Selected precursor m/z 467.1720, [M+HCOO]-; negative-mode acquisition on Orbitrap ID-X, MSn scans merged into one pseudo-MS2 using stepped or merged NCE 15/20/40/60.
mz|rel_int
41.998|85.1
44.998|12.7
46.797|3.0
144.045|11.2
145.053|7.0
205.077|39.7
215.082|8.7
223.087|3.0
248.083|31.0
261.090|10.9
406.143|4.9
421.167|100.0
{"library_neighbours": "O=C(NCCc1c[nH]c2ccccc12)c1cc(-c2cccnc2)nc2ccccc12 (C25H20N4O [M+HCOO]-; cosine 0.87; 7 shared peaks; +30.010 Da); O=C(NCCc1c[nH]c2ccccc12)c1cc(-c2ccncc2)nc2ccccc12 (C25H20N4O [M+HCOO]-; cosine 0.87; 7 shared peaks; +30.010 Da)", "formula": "C26H22N4O2", "precursor_ion": "C27H23N4O4-", "neutral_losses": "CH2O2 (formic acid from the adduct) to 421.167", "class": "Quinolines and derivatives", "smiles": "COc1ccc2[nH]cc(CCNC(=O)c3cc(-c4ccccn4)nc4ccccc34)c2c1", "name": "N-[2-(5-METHOXY-1H-INDOL-3-YL)ETHYL]-2-(PYRIDIN-2-YL)QUINOLINE-4-CARBOXAMIDE"}
